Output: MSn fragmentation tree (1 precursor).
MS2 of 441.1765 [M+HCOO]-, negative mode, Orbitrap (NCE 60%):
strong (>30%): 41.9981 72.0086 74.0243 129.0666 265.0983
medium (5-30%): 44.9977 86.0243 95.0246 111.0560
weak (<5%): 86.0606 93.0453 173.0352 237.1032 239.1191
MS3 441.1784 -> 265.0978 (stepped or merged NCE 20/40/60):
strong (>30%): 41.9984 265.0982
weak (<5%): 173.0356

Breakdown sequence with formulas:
C22H25N4O6- -(C6H12N2O4)-> C16H13N2O2-
- Formula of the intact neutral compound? C21H24N4O4
- Give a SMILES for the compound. Cc1ccc(C(=O)Nc2cccc(CNC(=O)N3CCOC(C(N)=O)C3)c2)cc1
